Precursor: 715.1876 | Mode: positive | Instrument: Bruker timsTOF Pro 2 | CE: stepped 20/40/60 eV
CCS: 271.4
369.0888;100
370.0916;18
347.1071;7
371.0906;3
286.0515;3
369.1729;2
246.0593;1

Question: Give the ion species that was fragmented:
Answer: [2M+Na]+
Question: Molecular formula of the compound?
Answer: C17H18N2O4S
Question: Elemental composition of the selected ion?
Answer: C34H36N4NaO8S2+
Question: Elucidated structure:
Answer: CC(C)Oc1ccc(-c2nc(C(=O)NC3(C(=O)O)CC3)cs2)cc1
